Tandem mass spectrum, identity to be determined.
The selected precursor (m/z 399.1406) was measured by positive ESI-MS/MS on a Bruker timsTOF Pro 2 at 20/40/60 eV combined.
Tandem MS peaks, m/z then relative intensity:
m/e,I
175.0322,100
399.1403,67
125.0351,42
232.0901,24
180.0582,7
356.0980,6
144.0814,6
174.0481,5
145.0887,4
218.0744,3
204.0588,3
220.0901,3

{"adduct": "[M+H]+", "formula": "C18H21ClF2N4O2", "smiles": "C1CCN(c2cccc(Cl)c2C)CCN1C(=O)c1cc(OC(F)F)n(C)n1", "name": "1-(3-chloro-2-methylphenyl)-4-[5-(difluoromethoxy)-1-methyl-1H-pyrazole-3-carbonyl]-1,4-diazepane"}
